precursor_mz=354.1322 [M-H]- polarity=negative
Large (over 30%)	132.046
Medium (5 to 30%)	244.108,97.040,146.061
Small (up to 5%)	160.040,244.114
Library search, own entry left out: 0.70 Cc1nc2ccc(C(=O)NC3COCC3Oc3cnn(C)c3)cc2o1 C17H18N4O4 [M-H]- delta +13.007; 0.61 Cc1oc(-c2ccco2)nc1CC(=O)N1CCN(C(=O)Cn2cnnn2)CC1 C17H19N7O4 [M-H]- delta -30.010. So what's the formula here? C16H17N7O3. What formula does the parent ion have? C16H16N7O3-. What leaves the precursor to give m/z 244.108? C3H2N4O. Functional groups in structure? amide, pyridine, piperazine, furan. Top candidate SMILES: Cc1ccc2oc(C(=O)N3CCN(C(=O)Cn4cnnn4)CC3)cc2n1. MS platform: Bruker timsTOF Pro 2. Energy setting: 40 eV. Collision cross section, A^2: 196.3.
